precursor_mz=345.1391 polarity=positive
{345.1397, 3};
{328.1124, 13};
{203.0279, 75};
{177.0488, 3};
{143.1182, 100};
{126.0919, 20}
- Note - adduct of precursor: [M+H]+
- Which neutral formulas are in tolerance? C17H20N4O2S (+3.3 ppm), C11H22F2N4O4S (-3.4 ppm), C9H24N6O4S2 (+5.2 ppm), C14H30ClO3PS (-6.8 ppm), C16H19F3N2O3 (-8.6 ppm); 69 CHNOPSFCl formulas within 10 ppm
- Write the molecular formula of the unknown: C17H20N4O2S
- Fragment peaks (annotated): 328.1124 C17H18N3O2S+, 203.0279 C10H7N2OS+, 177.0488 C9H9N2S+, 143.1182 C7H15N2O+, 126.0919 C7H12NO+
- Deduced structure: NC(=O)C1CCCCC1NC(=O)Nc1nc(-c2ccccc2)cs1
- Instrument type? Bruker timsTOF Pro 2
- Energy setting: 20 eV
- Collision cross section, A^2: 182.4
